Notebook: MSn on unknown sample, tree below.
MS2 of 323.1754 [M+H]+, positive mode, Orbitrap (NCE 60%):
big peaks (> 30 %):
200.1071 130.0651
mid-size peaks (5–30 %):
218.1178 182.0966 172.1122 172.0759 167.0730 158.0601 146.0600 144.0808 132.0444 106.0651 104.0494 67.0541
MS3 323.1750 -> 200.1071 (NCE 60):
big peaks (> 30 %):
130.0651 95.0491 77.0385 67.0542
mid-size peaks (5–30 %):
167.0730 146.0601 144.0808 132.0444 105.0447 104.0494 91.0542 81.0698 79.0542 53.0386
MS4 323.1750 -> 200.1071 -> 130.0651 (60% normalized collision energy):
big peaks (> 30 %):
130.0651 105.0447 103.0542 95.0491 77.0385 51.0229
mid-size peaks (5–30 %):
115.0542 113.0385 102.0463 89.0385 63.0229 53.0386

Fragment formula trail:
C20H23N2O2+ -(C7H9NO)-> C13H14NO+ -(C4H6O)-> C9H8N+
1. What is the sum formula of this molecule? C20H22N2O2
2. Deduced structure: COc1ccccc1NC(=O)c1ccccc1N=C1CCCCC1
